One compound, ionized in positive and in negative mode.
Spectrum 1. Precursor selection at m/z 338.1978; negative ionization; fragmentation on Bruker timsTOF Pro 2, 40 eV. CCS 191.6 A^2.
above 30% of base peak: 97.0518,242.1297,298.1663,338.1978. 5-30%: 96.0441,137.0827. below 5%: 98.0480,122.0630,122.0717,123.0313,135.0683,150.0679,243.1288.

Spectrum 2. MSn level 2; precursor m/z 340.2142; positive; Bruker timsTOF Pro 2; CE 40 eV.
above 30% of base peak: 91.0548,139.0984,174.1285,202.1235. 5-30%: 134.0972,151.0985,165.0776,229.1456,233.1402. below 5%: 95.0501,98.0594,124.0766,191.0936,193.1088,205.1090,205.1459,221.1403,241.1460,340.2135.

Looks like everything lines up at 339.2051 from 338.1978 as [M-H]-; 339.2069 from 340.2142 as [M+H]+ neutral.
Which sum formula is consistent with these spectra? C19H25N5O. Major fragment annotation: from the [M+H]+ precursor, 233.1402 C12H17N4O+; 202.1235 C13H16NO+; 174.1285 C12H16N+; 139.0984 C6H11N4+; 91.0548 C7H7+. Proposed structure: Cc1nnc(NC(=O)C2CCCN(Cc3ccccc3)C2)n1C1CC1.
